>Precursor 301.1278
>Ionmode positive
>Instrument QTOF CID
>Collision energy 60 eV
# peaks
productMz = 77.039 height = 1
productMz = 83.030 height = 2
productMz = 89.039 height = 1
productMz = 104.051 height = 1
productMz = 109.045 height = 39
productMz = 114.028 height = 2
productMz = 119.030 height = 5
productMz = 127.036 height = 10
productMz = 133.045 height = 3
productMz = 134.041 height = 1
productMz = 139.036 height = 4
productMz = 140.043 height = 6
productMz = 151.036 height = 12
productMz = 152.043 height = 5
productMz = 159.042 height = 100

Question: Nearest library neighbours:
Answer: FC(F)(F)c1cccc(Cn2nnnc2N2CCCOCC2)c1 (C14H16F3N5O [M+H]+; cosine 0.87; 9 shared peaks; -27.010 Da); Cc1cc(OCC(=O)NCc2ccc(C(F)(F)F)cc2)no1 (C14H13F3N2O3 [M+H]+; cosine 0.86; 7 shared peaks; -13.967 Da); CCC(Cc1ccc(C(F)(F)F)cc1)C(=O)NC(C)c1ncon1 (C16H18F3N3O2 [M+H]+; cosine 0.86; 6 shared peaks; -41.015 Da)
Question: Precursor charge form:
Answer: [M+H]+
Question: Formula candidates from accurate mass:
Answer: C13H15F3N4O (+2.4 ppm), C11H20F3N2O2P (-3.1 ppm), C9H22FN4O2PS (+6.7 ppm), C12H25FO3S2 (-8.0 ppm); 38 CHNOPSFCl formulas within 10 ppm
Question: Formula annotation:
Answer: C13H15F3N4O
Question: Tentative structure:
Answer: CCC(O)Cn1nnc(Cc2ccc(C(F)(F)F)cc2)n1
